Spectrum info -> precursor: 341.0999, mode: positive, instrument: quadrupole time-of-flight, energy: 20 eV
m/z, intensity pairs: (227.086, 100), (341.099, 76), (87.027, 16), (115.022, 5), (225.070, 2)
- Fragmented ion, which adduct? [M+H]+
- Formula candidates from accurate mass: C12H21O9P (+0.9 ppm), C15H20N2O3S2 (+3.2 ppm), C7H16F4N6O3S (-4.3 ppm); 92 CHNOPSFCl formulas within 10 ppm
- MolecularFormula: C15H20N2O3S2
- Top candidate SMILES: CNS(=O)(=O)c1cccc2c1CCN(C(=O)C1CCSC1)C2
